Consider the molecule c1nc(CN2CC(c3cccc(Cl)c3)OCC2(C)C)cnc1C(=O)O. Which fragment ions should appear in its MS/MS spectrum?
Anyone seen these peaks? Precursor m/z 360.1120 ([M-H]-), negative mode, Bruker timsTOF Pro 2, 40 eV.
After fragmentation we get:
over 30%: 120.0574. 5 to 30%: 92.0500 / 121.0792 / 153.0110 / 194.0822 / 316.1221. up to 5%: 201.0198.
CCS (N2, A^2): 198.1
